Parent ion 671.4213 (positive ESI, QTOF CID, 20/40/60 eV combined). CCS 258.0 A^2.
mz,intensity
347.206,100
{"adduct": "[2M+Na]+", "neutral_mass": "324.2161", "formula": "C16H28N4O3", "fragments": "347.206 C16H28N4NaO3+"}
